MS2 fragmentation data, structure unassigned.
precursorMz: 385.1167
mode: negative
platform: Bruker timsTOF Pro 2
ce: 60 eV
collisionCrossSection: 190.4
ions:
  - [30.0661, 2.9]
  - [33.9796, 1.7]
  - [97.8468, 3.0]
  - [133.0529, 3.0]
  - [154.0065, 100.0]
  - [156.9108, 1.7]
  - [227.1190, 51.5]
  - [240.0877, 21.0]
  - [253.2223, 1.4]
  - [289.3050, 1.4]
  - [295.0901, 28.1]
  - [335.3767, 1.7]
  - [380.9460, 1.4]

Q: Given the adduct [M+HCOO]-, what is the neutral mass? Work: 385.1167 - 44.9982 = 340.1185 Da.
Of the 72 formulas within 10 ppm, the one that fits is C16H21ClN2O4 (-1.4 ppm, RDBE 7).
Diagnostic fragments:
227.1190 C14H15N2O-, loss of C3H7ClO5
154.0065 C7H5ClNO-, loss of C10H17NO5
The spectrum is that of N-[(3-chloro-4-methoxyphenyl)methyl]-2-(3-hydroxy-2-oxoazepan-1-yl)acetamide, C16H21ClN2O4, SMILES COc1ccc(CNC(=O)CN2CCCCC(O)C2=O)cc1Cl.
